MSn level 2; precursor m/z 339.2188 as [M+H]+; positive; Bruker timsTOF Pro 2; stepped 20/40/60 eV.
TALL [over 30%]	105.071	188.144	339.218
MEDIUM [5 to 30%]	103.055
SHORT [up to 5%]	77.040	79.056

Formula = C20H26N4O
Smiles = Cc1cccc(CN2CCCCC2C(=O)NCc2ccnc(C)n2)c1
